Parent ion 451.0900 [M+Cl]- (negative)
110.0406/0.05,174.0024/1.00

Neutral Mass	416.1206
Formula	C21H21FN2O4S
Precursor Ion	C21H21ClFN2O4S-
Smiles	O=C(O)CCn1c2c(c3ccccc31)CC(NS(=O)(=O)c1ccc(F)cc1)CC2
Name	Ramatroban
Instrument	Orbitrap ID-X
Collision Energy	60% (normalized)
